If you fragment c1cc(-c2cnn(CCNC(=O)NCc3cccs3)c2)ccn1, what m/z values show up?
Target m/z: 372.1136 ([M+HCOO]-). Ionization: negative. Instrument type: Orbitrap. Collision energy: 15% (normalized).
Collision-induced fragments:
# short, below 5%
155.028 [C6H7N2OS-]
# medium, 5-30%
144.056 372.114
# tall, above 30% of base peak
44.998 326.108 [C16H16N5OS-]
